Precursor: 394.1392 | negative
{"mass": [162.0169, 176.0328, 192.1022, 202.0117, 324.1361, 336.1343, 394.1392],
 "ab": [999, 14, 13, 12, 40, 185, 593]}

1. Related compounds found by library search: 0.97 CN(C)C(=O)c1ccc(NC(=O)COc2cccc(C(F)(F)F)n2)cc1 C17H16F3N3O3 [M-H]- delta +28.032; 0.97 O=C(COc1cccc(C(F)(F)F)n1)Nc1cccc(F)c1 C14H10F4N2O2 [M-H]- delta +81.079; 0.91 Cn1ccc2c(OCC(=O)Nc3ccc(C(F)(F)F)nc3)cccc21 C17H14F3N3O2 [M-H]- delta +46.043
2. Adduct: [M-H]-
3. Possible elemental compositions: C13H28ClF2N3O4S (+1.9 ppm), C19H20F3N3O3 (+2.0 ppm), C22H25N3S2 (-6.4 ppm); 128 CHNOPSFCl formulas within 10 ppm
4. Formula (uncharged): C19H20F3N3O3
5. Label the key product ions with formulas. 336.1343 C19H18N3O3-; 324.1361 C18H18N3O3-; 162.0169 C6H3F3NO-
6. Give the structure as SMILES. CCN(CC)C(=O)c1ccc(NC(=O)COc2cccc(C(F)(F)F)n2)cc1
7. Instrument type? Bruker timsTOF Pro 2
8. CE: 20 eV
9. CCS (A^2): 200.4
